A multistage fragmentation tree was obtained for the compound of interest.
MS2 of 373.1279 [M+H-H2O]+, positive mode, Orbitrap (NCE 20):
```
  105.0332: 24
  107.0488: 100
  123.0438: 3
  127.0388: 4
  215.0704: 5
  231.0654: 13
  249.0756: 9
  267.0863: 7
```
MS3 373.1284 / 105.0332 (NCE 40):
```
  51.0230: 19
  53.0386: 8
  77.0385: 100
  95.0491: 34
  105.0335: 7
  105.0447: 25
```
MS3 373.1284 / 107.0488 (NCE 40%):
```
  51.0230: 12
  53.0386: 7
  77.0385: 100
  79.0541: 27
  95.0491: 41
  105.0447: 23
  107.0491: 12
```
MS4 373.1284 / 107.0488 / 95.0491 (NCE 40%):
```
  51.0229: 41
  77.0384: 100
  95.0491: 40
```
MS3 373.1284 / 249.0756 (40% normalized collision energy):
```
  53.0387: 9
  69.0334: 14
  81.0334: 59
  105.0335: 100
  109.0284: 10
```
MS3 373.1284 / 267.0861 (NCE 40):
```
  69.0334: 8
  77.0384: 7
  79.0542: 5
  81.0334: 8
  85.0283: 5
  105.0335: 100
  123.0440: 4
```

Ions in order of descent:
C20H21O7+, minus C13H16O6 gives C7H5O+
C20H21O7+, minus C13H14O6 gives C7H7O+, minus C gives C6H7O+
C20H21O7+, minus C7H8O2 gives C13H13O5+
C20H21O7+, minus C7H6O gives C13H15O6+
FORMULA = C20H22O8
CLASS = Organooxygen compounds / Carbohydrates and carbohydrate conjugates
NAME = Populin
SMILES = O=C(OCC1OC(Oc2ccccc2CO)C(O)C(O)C1O)c1ccccc1
MAIN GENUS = Populus
